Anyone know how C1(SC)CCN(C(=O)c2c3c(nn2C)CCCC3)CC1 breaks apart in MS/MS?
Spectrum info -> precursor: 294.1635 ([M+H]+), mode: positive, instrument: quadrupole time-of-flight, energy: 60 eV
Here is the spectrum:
(80.0498, 8%)(C5H6N+) (82.0651, 7%)(C5H8N+) (85.0111, 9%)(C4H5S+) (93.0451, 8%)(C5H5N2+) (94.0654, 20%)(C6H8N+) (107.0619, 25%)(C6H7N2+) (108.0681, 13%)(C6H8N2+) (108.0811, 12%) (121.0763, 27%)(C7H9N2+) (130.0681, 10%)(C6H12NS+) (135.0556, 13%)(C7H7N2O+) (135.0921, 42%)(C8H11N2+) (149.0720, 7%)(C8H9N2O+) (149.1078, 100%) (163.0870, 57%)(C9H11N2O+) (178.1349, 7%)(C10H16N3+)
CCS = 173.5
